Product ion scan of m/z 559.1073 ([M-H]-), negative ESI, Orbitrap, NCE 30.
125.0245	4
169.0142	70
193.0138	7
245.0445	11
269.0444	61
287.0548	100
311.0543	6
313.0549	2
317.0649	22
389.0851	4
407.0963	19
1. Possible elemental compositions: C28H22Cl2F4N4 (-2.1 ppm), C31H17F5N2O3 (-2.4 ppm), C17H26ClF5N4O7S (+2.7 ppm), C26H24O14 (-3.6 ppm); 395 CHNOPSFCl formulas within 5 ppm
2. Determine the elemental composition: C26H24O14
3. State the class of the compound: Organic oxygen compounds > Organooxygen compounds > Carbohydrates and carbohydrate conjugates
4. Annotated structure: O=C(OC1C(c2c(O)cc(O)c(C(=O)c3ccc(O)cc3)c2O)OC(CO)C(O)C1O)c1cc(O)c(O)c(O)c1
